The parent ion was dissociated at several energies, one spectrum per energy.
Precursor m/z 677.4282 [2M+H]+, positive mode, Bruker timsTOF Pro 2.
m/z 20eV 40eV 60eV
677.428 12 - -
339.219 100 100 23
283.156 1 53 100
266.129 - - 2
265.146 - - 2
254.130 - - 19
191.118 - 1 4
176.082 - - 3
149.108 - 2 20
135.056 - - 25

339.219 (C20H27N4O+) is most intense at low collision energy but is overtaken by 283.156 (C16H19N4O+) at high collision energy.
Which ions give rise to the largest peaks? 339.219 C20H27N4O+, 283.156 C16H19N4O+, 254.130 C15H16N3O+, 149.108 C9H13N2+, 135.056 C7H7N2O+. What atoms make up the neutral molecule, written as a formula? C20H26N4O. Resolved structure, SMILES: C(=O)(Nc1ccc2c(c1)CNCC2)c1cc(C2CC2)n(C(C)(C)C)n1. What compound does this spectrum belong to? 1-tert-butyl-5-cyclopropyl-N-(1,2,3,4-tetrahydroisoquinolin-7-yl)-1H-pyrazole-3-carboxamide.
